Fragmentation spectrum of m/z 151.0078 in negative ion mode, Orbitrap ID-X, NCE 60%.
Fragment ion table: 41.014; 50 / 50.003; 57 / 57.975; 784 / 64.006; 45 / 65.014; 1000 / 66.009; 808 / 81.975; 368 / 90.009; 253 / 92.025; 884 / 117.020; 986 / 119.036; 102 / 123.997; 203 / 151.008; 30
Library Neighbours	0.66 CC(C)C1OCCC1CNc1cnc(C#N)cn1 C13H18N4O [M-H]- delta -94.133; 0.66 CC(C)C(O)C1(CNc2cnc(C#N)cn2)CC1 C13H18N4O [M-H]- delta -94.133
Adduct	[M-H]-
Formula	C5H4N4S
Smiles	Sc1ncnc2nc[nH]c12
Name	mercaptopurine
